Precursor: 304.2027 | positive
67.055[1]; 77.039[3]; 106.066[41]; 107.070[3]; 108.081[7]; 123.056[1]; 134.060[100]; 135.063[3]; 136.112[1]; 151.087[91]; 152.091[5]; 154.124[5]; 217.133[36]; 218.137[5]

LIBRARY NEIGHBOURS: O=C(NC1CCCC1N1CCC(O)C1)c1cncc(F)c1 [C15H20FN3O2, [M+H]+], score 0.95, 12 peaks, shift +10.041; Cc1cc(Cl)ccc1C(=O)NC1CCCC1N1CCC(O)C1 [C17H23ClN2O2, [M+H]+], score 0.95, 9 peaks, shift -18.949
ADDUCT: [M+H]+
CANDIDATE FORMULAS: C14H26FN3O3 (-1.3 ppm), C17H25N3O2 (+2.5 ppm), C16H30ClNO2 (-3.6 ppm), C12H25F4N3O (+6.8 ppm), C10H22FN9O (+7.5 ppm); 10 CHNOPSFCl formulas within 10 ppm
FORMULA: C17H25N3O2
FRAGMENTS: 151.087 C8H11N2O+, 134.060 C8H8NO+, 106.066 C7H8N+
SMILES: CCc1cncc(C(=O)NC2CCCC2N2CCC(O)C2)c1
INSTRUMENT: Bruker timsTOF Pro 2
COLLISION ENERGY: 40 eV
CCS: 178.9
